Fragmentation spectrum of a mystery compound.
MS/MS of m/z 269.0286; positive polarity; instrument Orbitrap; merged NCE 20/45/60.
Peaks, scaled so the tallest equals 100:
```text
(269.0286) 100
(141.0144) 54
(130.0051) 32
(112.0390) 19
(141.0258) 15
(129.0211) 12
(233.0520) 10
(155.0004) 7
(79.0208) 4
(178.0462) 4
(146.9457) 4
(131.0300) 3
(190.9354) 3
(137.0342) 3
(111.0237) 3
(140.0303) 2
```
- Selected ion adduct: [M+H]+
- Identify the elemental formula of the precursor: C12H8ClF2N2O+
- Exercise: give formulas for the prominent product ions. 233.0520 C12H7F2N2O+; 155.0004 C6H4ClN2O+; 141.0144 C7H3F2O+; 129.0211 C5H6ClN2+
- Molecular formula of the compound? C12H7ClF2N2O
- Hydrogen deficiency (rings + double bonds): 9
- What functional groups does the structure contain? amide, benzene ring, pyridine, aryl fluoride, aryl chloride
- SMILES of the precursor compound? O=C(Nc1ccc(Cl)nc1)c1ccc(F)c(F)c1
